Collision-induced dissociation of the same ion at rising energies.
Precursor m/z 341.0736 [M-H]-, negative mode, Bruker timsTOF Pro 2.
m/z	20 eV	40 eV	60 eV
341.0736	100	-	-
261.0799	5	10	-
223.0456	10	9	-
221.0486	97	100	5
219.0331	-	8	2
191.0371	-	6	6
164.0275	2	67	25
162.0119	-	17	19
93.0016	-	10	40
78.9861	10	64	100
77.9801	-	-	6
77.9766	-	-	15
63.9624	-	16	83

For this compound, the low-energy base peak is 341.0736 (C15H18ClN2O3S-) and the high-energy base peak is 78.9861 (CH3O2S-).
{"fragments": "261.0799 C14H14ClN2O-; 221.0486 C11H10ClN2O-; 164.0275 C9H7ClN-; 162.0119 C9H5ClN-; 93.0016 C2H5O2S-; 78.9861 CH3O2S-; 63.9624 O2S-", "formula": "C15H19ClN2O3S", "smiles": "S(C)(=O)(=O)CC(C)N(C)C(=O)Cc1c[nH]c2cc(Cl)ccc12"}
